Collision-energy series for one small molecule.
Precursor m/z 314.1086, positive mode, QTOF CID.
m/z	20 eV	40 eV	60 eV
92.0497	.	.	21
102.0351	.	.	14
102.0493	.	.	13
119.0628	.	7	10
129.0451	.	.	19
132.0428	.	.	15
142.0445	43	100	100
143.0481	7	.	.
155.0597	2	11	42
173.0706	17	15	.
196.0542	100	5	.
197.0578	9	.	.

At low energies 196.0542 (C8H10N3OS+) dominates the spectrum; 142.0445 (C5H8N3S+) does so at high energies.
Note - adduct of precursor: [M+H]+. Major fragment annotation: 196.0542 C8H10N3OS+, 173.0706 C10H9N2O+, 155.0597 C10H7N2+, 142.0445 C5H8N3S+, 132.0428 C8H6NO+, 129.0451 C8H5N2+, 102.0351 C7H4N+, 92.0497 C6H6N+. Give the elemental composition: C15H15N5OS. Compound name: N-(2-cyanophenyl)-3-[(4-cyclopropyl-4H-1,2,4-triazol-3-yl)sulfanyl]propanamide. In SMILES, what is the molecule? N#Cc1ccccc1NC(=O)CCSc1nncn1C1CC1.
